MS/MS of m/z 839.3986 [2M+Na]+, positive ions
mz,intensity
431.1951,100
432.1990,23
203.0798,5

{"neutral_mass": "408.2049", "formula": "C24H28N2O4", "fragments": "431.1951 C24H28N2NaO4+, 203.0798 C9H12N2NaO2+", "rdbe": "12", "smiles": "CC(C)c1ccc2c(c1)C1(CCO2)CC1C(=O)NCc1cccc(OCC(N)=O)c1", "instrument": "Bruker timsTOF Pro 2", "collision_energy": "60 eV", "ccs": "280.9"}
